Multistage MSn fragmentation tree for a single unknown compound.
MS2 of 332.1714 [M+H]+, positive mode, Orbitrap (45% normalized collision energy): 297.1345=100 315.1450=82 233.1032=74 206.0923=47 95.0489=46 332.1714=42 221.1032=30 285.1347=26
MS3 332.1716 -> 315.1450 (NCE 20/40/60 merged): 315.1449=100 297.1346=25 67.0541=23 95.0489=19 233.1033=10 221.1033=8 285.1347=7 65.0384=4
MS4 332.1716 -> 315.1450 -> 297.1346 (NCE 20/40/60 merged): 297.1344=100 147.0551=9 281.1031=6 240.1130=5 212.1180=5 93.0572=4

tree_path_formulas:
C16H22N5O3+ -(H3N)-> C16H19N4O3+ -(H2O)-> C16H17N4O2+
Elemental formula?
C16H21N5O3
Please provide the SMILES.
O=C(N)C1CCN(c2c(C)cnc3c2c(=O)n(C)c(=O)n3C)CC1
